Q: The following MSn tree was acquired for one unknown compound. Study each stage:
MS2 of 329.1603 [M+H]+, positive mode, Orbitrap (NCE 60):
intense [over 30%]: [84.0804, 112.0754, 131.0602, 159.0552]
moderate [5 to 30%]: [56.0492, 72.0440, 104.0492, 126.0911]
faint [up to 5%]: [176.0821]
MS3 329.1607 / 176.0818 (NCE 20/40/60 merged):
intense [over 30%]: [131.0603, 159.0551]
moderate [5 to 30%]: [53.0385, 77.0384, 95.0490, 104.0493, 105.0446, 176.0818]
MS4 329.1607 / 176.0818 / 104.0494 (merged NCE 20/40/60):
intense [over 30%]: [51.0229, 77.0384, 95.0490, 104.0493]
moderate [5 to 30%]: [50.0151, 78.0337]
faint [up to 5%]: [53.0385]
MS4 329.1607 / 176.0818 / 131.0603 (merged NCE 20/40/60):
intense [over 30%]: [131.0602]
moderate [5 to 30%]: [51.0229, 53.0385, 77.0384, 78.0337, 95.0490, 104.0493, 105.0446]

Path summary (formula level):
C17H21N4O3+, minus C8H11NO2 gives C9H10N3O+, minus C2H4N2O gives C7H6N+
C17H21N4O3+, minus C8H11NO2 gives C9H10N3O+, minus CH3NO gives C8H7N2+
Molecular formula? C17H20N4O3. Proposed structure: CC(=O)N1CCC(C(=O)NCc2nccnc2-c2ccco2)CC1.
